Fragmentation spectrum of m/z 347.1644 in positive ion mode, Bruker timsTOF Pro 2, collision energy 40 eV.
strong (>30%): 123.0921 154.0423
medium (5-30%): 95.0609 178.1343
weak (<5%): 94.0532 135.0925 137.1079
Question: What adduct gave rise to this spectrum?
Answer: [M+H]+
Question: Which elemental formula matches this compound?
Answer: C18H23ClN4O
Question: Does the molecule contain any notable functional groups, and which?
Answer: amide; tertiary amine; benzene ring; imidazole; aryl chloride
Question: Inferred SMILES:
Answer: CCn1cnc2c1CCN(C(C)C(=O)Nc1cccc(Cl)c1C)C2
